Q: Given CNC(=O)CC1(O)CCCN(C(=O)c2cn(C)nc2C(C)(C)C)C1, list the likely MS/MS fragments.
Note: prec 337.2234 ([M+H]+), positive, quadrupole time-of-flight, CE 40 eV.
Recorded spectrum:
tall [over 30%]: 165.1030 [C9H13N2O+]
medium [5 to 30%]: 96.0810 [C6H10N+] / 123.0558 [C6H7N2O+]
short [up to 5%]: 147.0923 [C9H11N2+] / 150.0792 [C8H10N2O+]
